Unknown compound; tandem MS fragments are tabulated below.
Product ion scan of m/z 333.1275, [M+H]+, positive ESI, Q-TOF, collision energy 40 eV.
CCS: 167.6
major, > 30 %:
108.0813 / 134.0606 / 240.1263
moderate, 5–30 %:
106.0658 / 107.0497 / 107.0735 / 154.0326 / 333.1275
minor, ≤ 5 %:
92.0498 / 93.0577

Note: [M+H]+ assumed; M = 333.1275 - 1.0073 = 332.1202 Da.
Taking C17H20N2O3S from the 74 candidates at 10 ppm (+2.3 ppm error, RDBE 9).
So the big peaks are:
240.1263 C15H16N2O+, loss of C2H5O2S
154.0326 C7H8NOS+, loss of C10H13NO2
134.0606 C8H8NO+, loss of C9H13NO2S
108.0813 C7H10N+, loss of C10H11NO3S
107.0735 C7H9N+, loss of C10H12NO3S
106.0658 C7H8N+, loss of C10H13NO3S
93.0577 C6H7N+, loss of C11H14NO3S
These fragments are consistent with N-{[4-(ethanesulfonyl)phenyl]methyl}-2-(3-methylpyridin-4-yl)acetamide, C17H20N2O3S (CCS(=O)(=O)c1ccc(CNC(=O)Cc2ccncc2C)cc1).
